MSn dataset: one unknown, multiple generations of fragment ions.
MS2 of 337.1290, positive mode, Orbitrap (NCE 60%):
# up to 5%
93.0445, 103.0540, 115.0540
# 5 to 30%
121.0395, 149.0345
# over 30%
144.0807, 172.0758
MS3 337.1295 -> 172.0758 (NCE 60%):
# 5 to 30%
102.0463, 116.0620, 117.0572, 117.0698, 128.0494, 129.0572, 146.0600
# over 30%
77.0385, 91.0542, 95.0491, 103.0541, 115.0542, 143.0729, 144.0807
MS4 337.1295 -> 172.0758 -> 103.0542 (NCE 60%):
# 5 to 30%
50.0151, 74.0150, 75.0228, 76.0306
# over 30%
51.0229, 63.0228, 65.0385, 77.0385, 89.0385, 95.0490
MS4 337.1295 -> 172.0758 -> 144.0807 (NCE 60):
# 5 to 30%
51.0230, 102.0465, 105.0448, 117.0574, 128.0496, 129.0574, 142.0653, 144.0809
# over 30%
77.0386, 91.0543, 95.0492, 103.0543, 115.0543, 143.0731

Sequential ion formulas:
C18H17N4O3+ -(C7H7N3O2)-> C11H10NO+ -(CO)-> C10H10N+
adduct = [M+H]+
formula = C18H16N4O3
smiles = Cn1c(=O)c(CNC(=O)c2cccnc2C(N)=O)cc2ccccc21
